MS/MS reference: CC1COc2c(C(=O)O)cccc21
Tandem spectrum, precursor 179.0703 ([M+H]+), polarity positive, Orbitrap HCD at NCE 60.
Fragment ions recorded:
Ion m/z;I(rel);Ion
79.054;1.00;C6H7+
95.049;0.74;C6H7O+
103.054;0.54;C8H7+
105.033;0.35;C7H5O+
151.039;0.33;C8H7O3+
105.070;0.33;C8H9+
77.038;0.23;C6H5+
115.054;0.21;C9H7+
161.060;0.12;C10H9O2+
118.041;0.11;C8H6O+
133.028;0.09;C8H5O2+
